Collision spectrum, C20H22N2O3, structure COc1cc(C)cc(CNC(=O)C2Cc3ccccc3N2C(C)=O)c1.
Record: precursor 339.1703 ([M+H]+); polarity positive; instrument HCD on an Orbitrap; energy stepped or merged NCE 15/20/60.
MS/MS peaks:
big peaks (30-100%) | 118.065 [C8H8N+]; 160.075 [C10H10NO+]; 188.071 [C11H10NO2+]
mid-size peaks (5-30%) | 135.080 [C9H11O+]
small peaks (0-5%) | 79.054 [C6H7+]; 91.054 [C7H7+]; 105.069 [C8H9+]
